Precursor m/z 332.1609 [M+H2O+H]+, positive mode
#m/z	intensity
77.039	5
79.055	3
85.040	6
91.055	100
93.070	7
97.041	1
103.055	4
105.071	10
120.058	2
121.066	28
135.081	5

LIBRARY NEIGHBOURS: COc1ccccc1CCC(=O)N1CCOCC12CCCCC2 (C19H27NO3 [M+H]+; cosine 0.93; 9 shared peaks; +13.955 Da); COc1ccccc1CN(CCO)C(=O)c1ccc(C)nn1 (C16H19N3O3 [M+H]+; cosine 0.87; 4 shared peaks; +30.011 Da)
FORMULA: C17H19N3O3
DIAGNOSTIC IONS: 77.039 = phenyl
SMILES: CCn1cc(C(=O)N2CCC(C(=O)O)(c3ccccc3)C2)cn1
INSTRUMENT: Bruker timsTOF Pro 2
COLLISION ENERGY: 60 eV
CCS: 175.0
